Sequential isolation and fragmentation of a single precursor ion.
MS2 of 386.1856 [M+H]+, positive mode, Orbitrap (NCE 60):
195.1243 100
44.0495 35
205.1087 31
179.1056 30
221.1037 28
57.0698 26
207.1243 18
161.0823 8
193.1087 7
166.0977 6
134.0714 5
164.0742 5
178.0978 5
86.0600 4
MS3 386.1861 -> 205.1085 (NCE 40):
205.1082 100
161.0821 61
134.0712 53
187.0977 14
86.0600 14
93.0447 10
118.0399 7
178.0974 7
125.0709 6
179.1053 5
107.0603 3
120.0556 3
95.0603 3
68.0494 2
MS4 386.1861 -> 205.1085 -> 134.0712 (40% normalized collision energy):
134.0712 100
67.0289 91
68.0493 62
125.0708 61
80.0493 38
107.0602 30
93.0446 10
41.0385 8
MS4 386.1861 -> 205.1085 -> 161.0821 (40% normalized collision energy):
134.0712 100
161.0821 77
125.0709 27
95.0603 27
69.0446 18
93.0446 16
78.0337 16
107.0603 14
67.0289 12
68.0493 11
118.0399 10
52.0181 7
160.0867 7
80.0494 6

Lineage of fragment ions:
C16H28N5O4S+ -(C6H15NO3S)-> C10H13N4O+ -(C3H5NO)-> C7H8N3+
C16H28N5O4S+ -(C6H15NO3S)-> C10H13N4O+ -(C2H4O)-> C8H9N4+
Which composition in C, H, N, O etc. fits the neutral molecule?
C16H27N5O4S
Propose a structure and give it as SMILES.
CCCCS(=O)(=O)N(C)CC(=O)NCc1nccc(N2CCOCC2)n1
